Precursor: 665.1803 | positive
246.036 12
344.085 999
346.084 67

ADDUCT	[2M+Na]+
NEUTRAL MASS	321.0947
FORMULA	C15H16FN3O2S
SMILES	Cc1nc(CSC2CCCN(c3cccc(F)c3)C2=O)no1
INSTRUMENT	Bruker timsTOF Pro 2
COLLISION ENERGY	40 eV
CCS	234.3
